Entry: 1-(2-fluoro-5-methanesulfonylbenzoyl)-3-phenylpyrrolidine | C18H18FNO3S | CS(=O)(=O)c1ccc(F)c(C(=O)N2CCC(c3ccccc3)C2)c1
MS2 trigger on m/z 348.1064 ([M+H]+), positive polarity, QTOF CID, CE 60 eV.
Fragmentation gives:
strong (>30%): 91.0548 94.0220 122.0171 201.0026
medium (5-30%): 103.0554 115.0553 116.0628 131.0863 173.0075
weak (<5%): 77.0392 110.0165 125.0406 128.0619 129.0700 134.0415 138.0126
Collision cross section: 183.3
